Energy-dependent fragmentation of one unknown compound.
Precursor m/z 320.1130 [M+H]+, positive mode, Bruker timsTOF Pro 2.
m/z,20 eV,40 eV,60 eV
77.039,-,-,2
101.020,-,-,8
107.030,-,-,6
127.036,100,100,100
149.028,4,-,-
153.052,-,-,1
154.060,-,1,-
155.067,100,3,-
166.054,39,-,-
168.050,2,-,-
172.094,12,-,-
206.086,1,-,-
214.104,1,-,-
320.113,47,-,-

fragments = 172.094 C9H12F2N+; 166.054 C5H12NO3S+; 155.067 C9H9F2+; 127.036 C7H5F2+
formula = C14H19F2NO3S
smiles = CCCS(=O)(=O)CC(=O)NCC(C)c1ccc(F)c(F)c1
name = N-[2-(3,4-difluorophenyl)propyl]-2-(propane-1-sulfonyl)acetamide
